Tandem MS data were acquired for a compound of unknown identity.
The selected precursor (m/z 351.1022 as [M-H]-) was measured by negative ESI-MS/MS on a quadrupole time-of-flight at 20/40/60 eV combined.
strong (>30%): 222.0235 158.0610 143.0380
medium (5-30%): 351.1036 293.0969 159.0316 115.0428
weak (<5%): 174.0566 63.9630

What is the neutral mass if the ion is [M-H]-? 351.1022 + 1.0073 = 352.1095 Da.
For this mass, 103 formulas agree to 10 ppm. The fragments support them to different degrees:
C14H14F2N6O3 -0.2 ppm, 99%
C12H16F4N6S +0.4 ppm, 99%
C16H20N2O5S +0.5 ppm, 100%
C19H17ClN4O +1.1 ppm, 99%
The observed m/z 63.9630 matches O2S-, which is contained in C16H20N2O5S and absent from C14H14F2N6O3.
The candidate C16H20N2O5S wins on explained fragment intensity; error +0.5 ppm, RDBE 8.
Which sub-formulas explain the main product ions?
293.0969 C14H17N2O3S-, loss of C2H2O2
222.0235 C10H8NO3S-, loss of C6H11NO2
158.0610 C10H8NO-, loss of C6H11NO4S
115.0428 C8H5N-, loss of C8H14NO5S
Annotated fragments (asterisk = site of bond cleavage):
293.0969 *N(C(C)CC)S(=O)(=O)c1ccc(OC)c2cccnc12
222.0235 *S(=O)(=O)c1ccc(OC)c2cccnc12
158.0610 *c1ccc(OC)c2cccnc12
Assigned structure CCC(C)N(CC(=O)O)S(=O)(=O)c1ccc(OC)c2cccnc12; molecular formula C16H20N2O5S.
